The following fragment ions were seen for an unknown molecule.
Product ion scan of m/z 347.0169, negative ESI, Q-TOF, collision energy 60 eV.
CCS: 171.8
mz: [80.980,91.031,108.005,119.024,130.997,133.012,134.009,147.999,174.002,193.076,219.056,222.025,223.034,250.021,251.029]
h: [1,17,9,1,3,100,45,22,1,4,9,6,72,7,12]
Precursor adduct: [M-H]-
Which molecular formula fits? C15H12N2O4S2
Give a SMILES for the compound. COC(=O)c1sc2ccccc2c1S(=O)(=O)Nc1cccnc1
Q: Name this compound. methyl 3-[(pyridin-3-yl)sulfamoyl]-1-benzothiophene-2-carboxylate
